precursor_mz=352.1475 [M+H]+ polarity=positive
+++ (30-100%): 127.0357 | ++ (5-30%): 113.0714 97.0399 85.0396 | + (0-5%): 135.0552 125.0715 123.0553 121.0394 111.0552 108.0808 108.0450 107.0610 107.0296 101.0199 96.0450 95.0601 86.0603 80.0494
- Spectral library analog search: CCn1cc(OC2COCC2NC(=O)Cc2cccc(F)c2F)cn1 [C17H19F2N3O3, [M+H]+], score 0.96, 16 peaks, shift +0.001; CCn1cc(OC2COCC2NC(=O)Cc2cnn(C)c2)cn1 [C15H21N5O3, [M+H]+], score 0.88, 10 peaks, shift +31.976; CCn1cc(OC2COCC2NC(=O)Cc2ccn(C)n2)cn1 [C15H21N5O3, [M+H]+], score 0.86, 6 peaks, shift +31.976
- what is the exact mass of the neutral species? 351.1394
- Provide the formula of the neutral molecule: C17H19F2N3O3
- What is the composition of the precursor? C17H20F2N3O3+
- Main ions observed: 127.0357 C7H5F2+, 125.0715 C6H9N2O+, 113.0714 C5H9N2O+, 97.0399 C4H5N2O+, 85.0396 C3H5N2O+
- Enter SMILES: CCn1cc(OC2COCC2NC(=O)Cc2cc(F)ccc2F)cn1
- Instrument: Bruker timsTOF Pro 2
- Energy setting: 60 eV
- CCS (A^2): 173.1
